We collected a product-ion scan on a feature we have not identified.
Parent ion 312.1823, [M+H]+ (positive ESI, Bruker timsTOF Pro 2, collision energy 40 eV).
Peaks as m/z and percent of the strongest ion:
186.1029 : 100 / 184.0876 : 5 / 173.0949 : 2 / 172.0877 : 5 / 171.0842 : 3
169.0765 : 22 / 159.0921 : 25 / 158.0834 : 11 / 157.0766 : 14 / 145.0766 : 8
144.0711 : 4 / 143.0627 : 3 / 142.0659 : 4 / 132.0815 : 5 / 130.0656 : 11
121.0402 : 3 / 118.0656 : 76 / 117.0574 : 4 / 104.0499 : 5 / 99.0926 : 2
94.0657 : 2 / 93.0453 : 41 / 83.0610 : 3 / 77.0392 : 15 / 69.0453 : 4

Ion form [M+H]+; neutral M computed as 312.1823 - 1.0073 = 311.1750.
Q: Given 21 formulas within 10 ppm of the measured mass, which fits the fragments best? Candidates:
C17H21N5O +1.3 ppm, 94%
C14H22FN5O2 -2.3 ppm, 55%
C15H26N3O2P -4.0 ppm, 56%
C16H26ClN3O -4.6 ppm, 44%
C14H25N5OS -9.5 ppm, 55%
Top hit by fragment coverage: C17H21N5O [+1.3 ppm, RDBE 10]
Subformula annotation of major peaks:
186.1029 C11H12N3+, loss of C6H10N2O
184.0876 C11H10N3+, loss of C6H12N2O
169.0765 C11H9N2+, loss of C6H13N3O
159.0921 C10H11N2+, loss of C7H11N3O
158.0834 C10H10N2+, loss of C7H12N3O
157.0766 C10H9N2+, loss of C7H13N3O
145.0766 C9H9N2+, loss of C8H13N3O
93.0453 C5H5N2+, loss of C12H17N3O
77.0392 C6H5+, loss of C11H17N5O; phenyl
Spectrum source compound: CCCCc1noc(CNc2cnn(-c3ccccc3)c2C)n1, C17H21N5O.
